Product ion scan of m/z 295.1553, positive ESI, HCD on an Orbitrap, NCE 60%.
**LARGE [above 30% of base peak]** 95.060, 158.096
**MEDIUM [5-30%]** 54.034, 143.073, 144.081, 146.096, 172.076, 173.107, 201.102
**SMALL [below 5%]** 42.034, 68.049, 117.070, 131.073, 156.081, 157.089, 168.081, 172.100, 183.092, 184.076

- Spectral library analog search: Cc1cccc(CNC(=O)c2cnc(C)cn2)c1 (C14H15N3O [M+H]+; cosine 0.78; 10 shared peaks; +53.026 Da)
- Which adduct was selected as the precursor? [M+H]+
- Which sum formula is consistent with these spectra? C17H18N4O
- What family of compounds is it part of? Indoles and derivatives / N-alkylindoles
- Can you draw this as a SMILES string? Cc1[nH]cnc1CN1CCc2c(c3ccccc3n2C)C1=O
- Compound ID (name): alosetron
